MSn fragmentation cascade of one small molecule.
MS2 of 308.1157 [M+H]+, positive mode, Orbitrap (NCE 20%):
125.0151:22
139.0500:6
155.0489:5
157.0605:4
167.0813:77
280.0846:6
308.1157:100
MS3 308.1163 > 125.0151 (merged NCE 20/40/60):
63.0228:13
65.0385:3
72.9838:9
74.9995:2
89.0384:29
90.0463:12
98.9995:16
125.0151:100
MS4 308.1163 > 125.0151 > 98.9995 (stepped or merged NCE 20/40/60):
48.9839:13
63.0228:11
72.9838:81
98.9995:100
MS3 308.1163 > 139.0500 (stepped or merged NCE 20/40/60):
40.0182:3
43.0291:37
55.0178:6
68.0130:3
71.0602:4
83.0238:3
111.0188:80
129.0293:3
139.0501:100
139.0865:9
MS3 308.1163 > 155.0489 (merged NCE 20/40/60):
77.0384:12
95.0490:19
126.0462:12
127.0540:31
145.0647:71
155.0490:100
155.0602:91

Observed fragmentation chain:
C15H19ClN3O2+ -(C8H13N3O2)-> C7H6Cl+ -(C2H2)-> C5H4Cl+
C15H19ClN3O2+ -(C9H12ClN)-> C6H7N2O2+
{"formula": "C15H18ClN3O2", "smiles": "CCOc1nn(CC)cc1C(=O)NCc1ccc(Cl)cc1"}
